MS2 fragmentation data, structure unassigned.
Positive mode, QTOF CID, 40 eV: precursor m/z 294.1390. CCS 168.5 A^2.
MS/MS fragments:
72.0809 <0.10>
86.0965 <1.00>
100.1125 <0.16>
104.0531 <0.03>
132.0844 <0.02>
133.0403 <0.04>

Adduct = [M+H]+
Formula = C13H19N5OS
Groups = phenol, tertiary amine, thioether, benzene ring
Smiles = C(C)N(CC)CCSc1nnnn1-c1ccc(O)cc1
Name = 4-(5-{[2-(diethylamino)ethyl]sulfanyl}-1H-1,2,3,4-tetrazol-1-yl)phenol
